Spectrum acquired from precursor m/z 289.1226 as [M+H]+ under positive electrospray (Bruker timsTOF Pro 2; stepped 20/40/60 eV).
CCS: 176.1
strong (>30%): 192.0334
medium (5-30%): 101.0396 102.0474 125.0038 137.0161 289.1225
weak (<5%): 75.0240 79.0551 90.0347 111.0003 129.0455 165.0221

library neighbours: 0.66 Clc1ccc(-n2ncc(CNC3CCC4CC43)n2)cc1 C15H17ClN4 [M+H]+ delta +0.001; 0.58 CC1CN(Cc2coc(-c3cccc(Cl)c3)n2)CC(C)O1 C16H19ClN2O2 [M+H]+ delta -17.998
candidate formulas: C9H19ClF2N4O2 (-3.9 ppm), C15H17ClN4 (+4.0 ppm), C7H18F2N6O2S (-9.3 ppm); 36 CHNOPSFCl formulas within 10 ppm
formula: C15H17ClN4
fragments: 192.0334 C9H7ClN3+
rdbe: 9
name: N-{[2-(4-chlorophenyl)-2H-1,2,3-triazol-4-yl]methyl}spiro[2.3]hexan-5-amine
smiles: Clc1ccc(-n2ncc(CNC3CC4(CC4)C3)n2)cc1
